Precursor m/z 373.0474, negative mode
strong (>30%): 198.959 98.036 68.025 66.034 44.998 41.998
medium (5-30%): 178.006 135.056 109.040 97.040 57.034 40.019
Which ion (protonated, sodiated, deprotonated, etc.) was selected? [M+HCOO]-
What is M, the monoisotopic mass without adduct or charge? 328.0494
Which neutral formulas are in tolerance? C14H11F3N2O2S (-0.4 ppm), C13H14Cl2N4O2 (-0.6 ppm), C9H6F6N6O (-4.7 ppm); 50 CHNOPSFCl formulas within 5 ppm
From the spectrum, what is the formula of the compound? C13H14Cl2N4O2
Hallmark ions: 41.998 = cyanate
Propose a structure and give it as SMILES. CC(NC(=O)Cn1cc(CO)nn1)c1ccc(Cl)cc1Cl
Which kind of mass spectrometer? Orbitrap ID-X
Collision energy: 60% (normalized)
